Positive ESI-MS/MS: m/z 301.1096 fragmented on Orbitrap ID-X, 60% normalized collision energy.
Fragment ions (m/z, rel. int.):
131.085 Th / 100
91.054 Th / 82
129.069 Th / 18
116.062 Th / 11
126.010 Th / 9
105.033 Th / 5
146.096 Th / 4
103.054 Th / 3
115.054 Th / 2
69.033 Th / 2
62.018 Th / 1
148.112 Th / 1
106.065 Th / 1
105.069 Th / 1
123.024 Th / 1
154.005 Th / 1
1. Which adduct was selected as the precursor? [M+H]+
2. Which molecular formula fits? C17H17ClN2O
3. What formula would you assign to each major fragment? 131.085 C10H11+, 129.069 C10H9+, 126.010 C6H5ClN+, 116.062 C9H8+, 91.054 C7H7+
4. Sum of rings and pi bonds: 10
5. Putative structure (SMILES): c1cc(NC(=O)N2CCC(c3ccccc3)C2)ccc1Cl
